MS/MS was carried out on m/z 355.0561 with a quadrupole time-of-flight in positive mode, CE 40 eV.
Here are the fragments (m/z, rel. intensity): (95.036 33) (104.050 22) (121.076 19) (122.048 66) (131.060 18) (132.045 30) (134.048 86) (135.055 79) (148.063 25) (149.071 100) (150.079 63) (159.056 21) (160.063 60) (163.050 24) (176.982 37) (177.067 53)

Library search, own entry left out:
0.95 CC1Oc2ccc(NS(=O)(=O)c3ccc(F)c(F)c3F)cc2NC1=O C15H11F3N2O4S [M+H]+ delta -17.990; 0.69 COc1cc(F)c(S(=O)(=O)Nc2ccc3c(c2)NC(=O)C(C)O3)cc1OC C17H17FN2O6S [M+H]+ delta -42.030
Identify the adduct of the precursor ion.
[M+H]+
Formula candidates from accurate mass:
C15H12F2N2O4S (+0.7 ppm), C10H15F5N2O2S2 (-1.9 ppm), C9H16FN6O2PS2 (-2.7 ppm); 154 CHNOPSFCl formulas within 10 ppm
Give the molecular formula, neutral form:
C15H12F2N2O4S
Exercise: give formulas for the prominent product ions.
176.982 C6H3F2O2S+; 160.063 C9H8N2O+; 150.079 C8H10N2O+; 149.071 C8H9N2O+; 135.055 C7H7N2O+; 134.048 C7H6N2O+; 132.045 C8H6NO+; 122.048 C6H6N2O+
Which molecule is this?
2,4-difluoro-N-(2-methyl-3-oxo-3,4-dihydro-2H-1,4-benzoxazin-6-yl)benzene-1-sulfonamide
Annotation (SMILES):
CC1Oc2ccc(NS(=O)(=O)c3ccc(F)cc3F)cc2NC1=O
